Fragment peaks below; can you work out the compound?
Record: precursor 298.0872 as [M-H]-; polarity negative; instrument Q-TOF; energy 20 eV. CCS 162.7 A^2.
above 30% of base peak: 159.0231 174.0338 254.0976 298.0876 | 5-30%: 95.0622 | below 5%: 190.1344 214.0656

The [M-H]- assignment implies a neutral mass of 298.0872 + 1.0073 = 299.0945 Da.
Mass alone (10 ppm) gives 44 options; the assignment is C12H17N3O4S, error +1.7 ppm, RDBE 6.
Fragment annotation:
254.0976 C11H16N3O2S-, loss of carbon dioxide (CO2)
174.0338 C5H8N3O2S-, loss of C7H8O2
159.0231 C5H7N2O2S-, loss of C7H9NO2
95.0622 C5H7N2-, loss of C7H9NO4S
Bond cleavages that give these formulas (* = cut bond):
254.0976 *C12CC(C)(CN1S(=O)(=O)c1c(C)cnn1C)C2
174.0338 *N(*)S(=O)(=O)c1c(C)cnn1C
159.0231 *S(=O)(=O)c1c(C)cnn1C
95.0622 *c1c(C)cnn1C
So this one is 2-[(1,4-dimethyl-1H-pyrazol-5-yl)sulfonyl]-4-methyl-2-azabicyclo[2.1.1]hexane-1-carboxylic acid, C12H17N3O4S, with SMILES Cc1cnn(C)c1S(=O)(=O)N1CC2(C)CC1(C(=O)O)C2.
